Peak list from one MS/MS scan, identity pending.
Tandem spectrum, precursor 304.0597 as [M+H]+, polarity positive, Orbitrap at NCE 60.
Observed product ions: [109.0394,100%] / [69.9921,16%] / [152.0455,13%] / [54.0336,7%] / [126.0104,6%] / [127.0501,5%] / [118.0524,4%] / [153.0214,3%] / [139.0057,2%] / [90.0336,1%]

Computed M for [M+H]+: 304.0597 - 1.0073 = 303.0524
Accurate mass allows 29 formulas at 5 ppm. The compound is C13H10ClN5O2 (+0.4 ppm, 11 rings plus double bonds).
Fragments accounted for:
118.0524 C7H6N2+, loss of C6H5ClN3O2
109.0394 C5H5N2O+, loss of C8H6ClN3O
Annotated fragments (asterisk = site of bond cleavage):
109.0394 *C(=O)c1ccnn1C
Solution: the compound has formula C13H10ClN5O2 and SMILES c1(-c2ccccc2Cl)nnc(NC(=O)c2ccnn2C)o1.
Remember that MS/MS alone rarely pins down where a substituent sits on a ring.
